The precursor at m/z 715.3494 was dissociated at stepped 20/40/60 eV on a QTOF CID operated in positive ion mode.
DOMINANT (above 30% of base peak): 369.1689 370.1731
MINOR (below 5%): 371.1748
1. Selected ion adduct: [2M+Na]+
2. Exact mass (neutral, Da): 346.1794
3. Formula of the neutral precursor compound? C21H22N4O
